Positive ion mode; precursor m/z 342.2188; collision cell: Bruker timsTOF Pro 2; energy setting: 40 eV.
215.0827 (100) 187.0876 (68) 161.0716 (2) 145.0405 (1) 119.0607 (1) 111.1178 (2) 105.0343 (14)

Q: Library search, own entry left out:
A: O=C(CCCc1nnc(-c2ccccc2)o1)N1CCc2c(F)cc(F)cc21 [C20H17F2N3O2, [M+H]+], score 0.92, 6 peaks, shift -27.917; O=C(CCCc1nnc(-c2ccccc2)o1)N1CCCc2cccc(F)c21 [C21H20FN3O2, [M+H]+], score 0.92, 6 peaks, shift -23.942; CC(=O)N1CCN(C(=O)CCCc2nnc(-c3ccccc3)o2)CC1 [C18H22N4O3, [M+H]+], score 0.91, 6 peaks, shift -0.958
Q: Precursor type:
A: [M+H]+
Q: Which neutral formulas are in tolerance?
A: C14H33Cl2N5 (+0.7 ppm), C18H32NO3P (-1.3 ppm), C19H32ClNO2 (-1.9 ppm), C20H27N3O2 (+3.5 ppm), C15H28ClN7 (+6.0 ppm); 28 CHNOPSFCl formulas within 10 ppm
Q: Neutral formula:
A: C20H27N3O2
Q: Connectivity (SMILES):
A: CC1CCC(C)(NC(=O)CCCc2nnc(-c3ccccc3)o2)CC1
Q: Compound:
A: N-(1,4-dimethylcyclohexyl)-4-(5-phenyl-1,3,4-oxadiazol-2-yl)butanamide
